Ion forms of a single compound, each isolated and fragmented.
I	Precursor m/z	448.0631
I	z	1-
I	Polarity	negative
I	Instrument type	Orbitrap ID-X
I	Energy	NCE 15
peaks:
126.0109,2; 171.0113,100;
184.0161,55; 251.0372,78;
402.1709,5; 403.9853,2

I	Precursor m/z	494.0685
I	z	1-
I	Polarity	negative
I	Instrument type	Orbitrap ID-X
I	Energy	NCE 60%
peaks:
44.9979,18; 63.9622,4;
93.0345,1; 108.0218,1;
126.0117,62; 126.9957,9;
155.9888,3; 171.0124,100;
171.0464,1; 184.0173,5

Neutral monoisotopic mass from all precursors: 449.0704 from 448.0631 as [M-H]-; 449.0703 from 494.0685 as [M+HCOO]-.
Best-fit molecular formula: C21H20ClNO6S. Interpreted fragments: from the [M-H]- precursor, 171.0113 C7H7O3S-. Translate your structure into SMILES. COc1ccc(S(=O)(=O)C(CNC(=O)COc2ccc(Cl)cc2)c2ccco2)cc1.
